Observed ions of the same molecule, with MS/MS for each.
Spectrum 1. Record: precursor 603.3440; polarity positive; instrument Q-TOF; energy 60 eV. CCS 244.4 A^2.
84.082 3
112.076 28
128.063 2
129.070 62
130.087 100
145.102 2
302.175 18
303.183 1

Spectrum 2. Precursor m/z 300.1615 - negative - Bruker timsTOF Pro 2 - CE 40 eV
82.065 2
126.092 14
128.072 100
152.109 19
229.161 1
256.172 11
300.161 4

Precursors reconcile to 301.1684 from 603.3440 as [2M+H]+; 301.1688 from 300.1615 as [M-H]-.
Provide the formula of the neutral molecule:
C18H23NO3
Assign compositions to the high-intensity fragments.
from the [2M+H]+ precursor, 302.175 C18H24NO3+; 130.087 C6H12NO2+; 129.070 C10H9+; 112.076 C6H10NO+; 84.082 C5H10N+
Assigned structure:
O=C(O)C1CCN(C(=O)CC2CCc3ccccc3C2)CC1
